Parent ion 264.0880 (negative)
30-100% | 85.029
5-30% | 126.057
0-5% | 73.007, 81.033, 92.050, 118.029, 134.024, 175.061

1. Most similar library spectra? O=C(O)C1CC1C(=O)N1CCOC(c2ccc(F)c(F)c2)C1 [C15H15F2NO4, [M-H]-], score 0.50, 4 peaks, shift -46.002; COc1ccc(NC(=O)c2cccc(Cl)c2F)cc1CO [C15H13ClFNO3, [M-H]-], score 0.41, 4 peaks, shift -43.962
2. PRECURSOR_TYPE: [M-H]-
3. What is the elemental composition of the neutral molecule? C13H15NO5
4. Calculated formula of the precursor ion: C13H14NO5-
5. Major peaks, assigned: 126.057 C6H8NO2-; 85.029 C4H5O2-; 81.033 C5H5O-
6. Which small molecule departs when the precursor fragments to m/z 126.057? C7H6O3
7. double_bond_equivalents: 7
8. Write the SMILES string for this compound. O=C(O)C1(C(=O)N2CCOC(c3ccco3)C2)CC1
9. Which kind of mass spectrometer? Bruker timsTOF Pro 2
10. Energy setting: 60 eV
11. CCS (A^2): 183.4
